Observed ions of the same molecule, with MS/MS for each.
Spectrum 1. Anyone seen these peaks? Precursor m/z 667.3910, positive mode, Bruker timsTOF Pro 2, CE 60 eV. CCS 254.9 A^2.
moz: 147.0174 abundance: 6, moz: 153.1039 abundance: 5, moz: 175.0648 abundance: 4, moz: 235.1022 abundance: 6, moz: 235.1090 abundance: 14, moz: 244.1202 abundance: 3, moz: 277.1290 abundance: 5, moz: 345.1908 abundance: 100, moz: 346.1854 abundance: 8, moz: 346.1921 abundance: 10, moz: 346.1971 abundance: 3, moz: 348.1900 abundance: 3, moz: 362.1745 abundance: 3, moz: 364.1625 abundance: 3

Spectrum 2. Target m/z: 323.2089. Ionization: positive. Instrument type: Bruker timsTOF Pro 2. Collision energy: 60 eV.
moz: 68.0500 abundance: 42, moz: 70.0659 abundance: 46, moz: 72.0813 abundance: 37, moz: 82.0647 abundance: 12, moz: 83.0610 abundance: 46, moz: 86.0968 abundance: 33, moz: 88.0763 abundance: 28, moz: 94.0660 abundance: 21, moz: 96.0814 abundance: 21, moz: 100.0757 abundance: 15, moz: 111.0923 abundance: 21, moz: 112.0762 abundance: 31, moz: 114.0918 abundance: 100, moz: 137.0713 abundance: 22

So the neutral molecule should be 322.2009 from 667.3910 as [2M+Na]+; 322.2016 from 323.2089 as [M+H]+.
formula	C16H26N4O3
fragments	from the [2M+Na]+ precursor, 345.1908 C16H26N4NaO3+; 277.1290 C13H17N4O3+; 153.1039 C8H13N2O+; 147.0174 C5H4N2NaO2+
name	3-(3-cyclopentyl-1,2,4-oxadiazol-5-yl)-N-[(4-methylmorpholin-2-yl)methyl]propanamide
smiles	CN1CCOC(CNC(=O)CCc2nc(C3CCCC3)no2)C1
